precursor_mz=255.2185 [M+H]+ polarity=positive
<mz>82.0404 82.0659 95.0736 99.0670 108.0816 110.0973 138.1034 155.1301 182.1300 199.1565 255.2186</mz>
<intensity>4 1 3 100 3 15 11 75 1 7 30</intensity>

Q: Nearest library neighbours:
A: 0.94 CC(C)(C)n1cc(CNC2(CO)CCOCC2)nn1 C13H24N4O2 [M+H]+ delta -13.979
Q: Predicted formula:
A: C13H26N4O
Q: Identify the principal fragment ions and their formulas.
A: 199.1565 C9H19N4O+, 155.1301 C7H15N4+, 138.1034 C7H12N3+, 110.0973 C7H12N+, 99.0670 C3H7N4+
Q: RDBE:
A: 3
Q: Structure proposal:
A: CCC(CC)(CO)NCc1cn(C(C)(C)C)nn1
Q: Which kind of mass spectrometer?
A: Bruker timsTOF Pro 2
Q: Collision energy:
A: 20 eV
Q: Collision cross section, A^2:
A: 168.0
